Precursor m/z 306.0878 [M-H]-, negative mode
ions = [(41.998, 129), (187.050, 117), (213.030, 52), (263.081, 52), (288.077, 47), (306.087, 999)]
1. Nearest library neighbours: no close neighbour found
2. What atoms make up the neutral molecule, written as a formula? C17H13N3O3
3. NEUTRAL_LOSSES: CHNO (isocyanic acid) to 263.081
4. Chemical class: Anilides
5. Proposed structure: C1Oc2cc3cc(C(=O)Nc4ccccc4)c(N)nc3cc2O1
6. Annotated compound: 6-amino-N-phenyl[1,3]dioxolo[4,5-g]quinoline-7-carboxamide
7. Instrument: Orbitrap ID-X
8. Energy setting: NCE 20%
